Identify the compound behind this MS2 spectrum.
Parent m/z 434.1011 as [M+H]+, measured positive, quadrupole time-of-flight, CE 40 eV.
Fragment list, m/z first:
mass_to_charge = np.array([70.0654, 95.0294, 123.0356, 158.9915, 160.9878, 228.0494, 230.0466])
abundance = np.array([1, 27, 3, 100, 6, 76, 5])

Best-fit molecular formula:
C20H20FN3O3S2
Which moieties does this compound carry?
amide, nitrile, sulfonamide, thioether, benzene ring, pyrrolidine, aryl fluoride
Structure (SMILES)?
S(CCC#N)c1ccccc1NC(=O)C1CCCN1S(=O)(=O)c1ccc(F)cc1
